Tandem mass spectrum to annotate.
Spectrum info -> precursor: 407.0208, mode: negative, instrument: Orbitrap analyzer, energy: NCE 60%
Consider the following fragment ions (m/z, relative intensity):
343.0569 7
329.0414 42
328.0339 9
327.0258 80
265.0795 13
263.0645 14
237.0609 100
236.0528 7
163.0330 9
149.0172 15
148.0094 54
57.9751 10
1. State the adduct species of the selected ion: [M-H]-
2. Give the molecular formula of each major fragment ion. 329.0414 C16H13N2O2S2-; 327.0258 C16H11N2O2S2-; 148.0094 C7H4N2S-
3. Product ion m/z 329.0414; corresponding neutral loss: CH2O2S
4. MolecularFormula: C17H16N2O4S3
5. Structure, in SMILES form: CS(=O)(=O)c1nc2ccc(NS(=O)(=O)c3ccc4c(c3)CCC4)cc2s1
